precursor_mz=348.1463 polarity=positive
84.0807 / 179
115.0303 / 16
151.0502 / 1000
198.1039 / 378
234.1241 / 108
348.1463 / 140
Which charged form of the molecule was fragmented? [M+H]+. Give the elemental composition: C16H18FN5O3. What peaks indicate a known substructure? 84.0807 = tetrahydropyridinium (piperidine type). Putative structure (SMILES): Cc1cc(=O)n(CC(=O)N2CCC(Oc3ncc(F)cn3)CC2)cn1. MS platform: Orbitrap ID-X. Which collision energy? NCE 15%.
